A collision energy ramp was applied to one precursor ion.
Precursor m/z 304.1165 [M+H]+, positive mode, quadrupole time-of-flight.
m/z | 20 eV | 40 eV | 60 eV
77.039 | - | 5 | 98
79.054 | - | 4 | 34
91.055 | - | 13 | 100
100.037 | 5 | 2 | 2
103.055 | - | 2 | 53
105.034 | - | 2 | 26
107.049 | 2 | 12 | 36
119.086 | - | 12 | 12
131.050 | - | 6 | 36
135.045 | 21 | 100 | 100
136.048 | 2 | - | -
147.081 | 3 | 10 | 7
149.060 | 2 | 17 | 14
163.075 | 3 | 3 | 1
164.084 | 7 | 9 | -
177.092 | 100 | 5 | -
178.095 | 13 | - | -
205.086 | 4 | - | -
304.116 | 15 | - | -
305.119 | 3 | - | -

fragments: 135.045 C8H7O2+; 131.050 C9H7O+; 119.086 C9H11+; 107.049 C7H7O+; 105.034 C7H5O+; 103.055 C8H7+; 91.055 C7H7+; 79.054 C6H7+
formula: C14H16F3NO3
smiles: CC1(C)Cc2cccc(OCC(=O)NCC(F)(F)F)c2O1
